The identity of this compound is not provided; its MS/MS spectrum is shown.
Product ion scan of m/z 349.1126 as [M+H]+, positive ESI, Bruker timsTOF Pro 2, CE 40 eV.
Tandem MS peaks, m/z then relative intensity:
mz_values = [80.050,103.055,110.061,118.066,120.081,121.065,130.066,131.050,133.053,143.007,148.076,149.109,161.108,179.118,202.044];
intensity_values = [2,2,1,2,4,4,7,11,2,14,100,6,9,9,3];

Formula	C18H18ClFN2O2
Name	2-(2-chloro-6-fluorophenyl)-N-methyl-N-[(2R,3S)-2-(pyridin-3-yl)oxolan-3-yl]acetamide
Smiles	CN(C(=O)Cc1c(F)cccc1Cl)C1CCOC1c1cccnc1
